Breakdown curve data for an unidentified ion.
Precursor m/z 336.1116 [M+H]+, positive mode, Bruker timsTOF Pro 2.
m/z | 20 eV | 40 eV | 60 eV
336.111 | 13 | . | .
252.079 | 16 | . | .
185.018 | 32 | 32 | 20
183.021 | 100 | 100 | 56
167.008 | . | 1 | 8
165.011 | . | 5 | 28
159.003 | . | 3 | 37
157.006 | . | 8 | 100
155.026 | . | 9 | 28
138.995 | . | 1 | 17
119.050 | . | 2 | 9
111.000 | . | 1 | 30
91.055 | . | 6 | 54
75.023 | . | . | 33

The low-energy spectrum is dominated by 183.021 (C9H8ClO2+), the high-energy spectrum by 157.006 (C7H6ClO2+).
{"fragments": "252.079 C13H15ClNO2+, 183.021 C9H8ClO2+, 165.011 C9H6ClO+, 157.006 C7H6ClO2+, 155.026 C8H8ClO+, 138.995 C7H4ClO+, 111.000 C6H4Cl+, 91.055 C7H7+", "formula": "C16H18ClN3O3", "name": "3-{1-[(8-chloro-2,3-dihydro-1,4-benzodioxin-6-yl)methyl]pyrrolidin-2-yl}-5-methyl-1,2,4-oxadiazole", "smiles": "Cc1nc(C2CCCN2Cc2cc(Cl)c3c(c2)OCCO3)no1"}
